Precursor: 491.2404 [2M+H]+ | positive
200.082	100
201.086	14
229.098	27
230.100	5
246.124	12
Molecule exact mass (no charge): 245.1164
Molecular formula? C13H15N3O2
Which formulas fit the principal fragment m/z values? 246.124 C13H16N3O2+, 229.098 C13H13N2O2+, 200.082 C11H10N3O+
2D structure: CCOC(=O)c1ccn(-c2cccc(CN)c2)n1
Common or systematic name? ethyl 1-[3-(aminomethyl)phenyl]-1H-pyrazole-3-carboxylate
Which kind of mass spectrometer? Bruker timsTOF Pro 2
Collision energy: 40 eV
Collision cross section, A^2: 216.6
